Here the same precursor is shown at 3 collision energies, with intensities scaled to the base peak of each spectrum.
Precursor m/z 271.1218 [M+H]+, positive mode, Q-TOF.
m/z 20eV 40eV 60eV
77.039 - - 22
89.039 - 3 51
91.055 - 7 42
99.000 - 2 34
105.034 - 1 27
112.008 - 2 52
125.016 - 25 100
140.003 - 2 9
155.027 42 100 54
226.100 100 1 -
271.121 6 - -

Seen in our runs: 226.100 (C12H17ClNO+) tops the low-energy scan, 125.016 (C7H6Cl+) tops the high-energy scan.
Fragments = 226.100 C12H17ClNO+, 155.027 C8H8ClO+, 125.016 C7H6Cl+, 112.008 C6H5Cl+, 105.034 C7H5O+, 99.000 C5H4Cl+, 91.055 C7H7+, 89.039 C7H5+
Formula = C13H19ClN2O2
Name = 2-{[(2-chloro-5-methoxyphenyl)methyl]amino}-2-methylbutanamide
Smiles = CCC(C)(NCc1cc(OC)ccc1Cl)C(N)=O
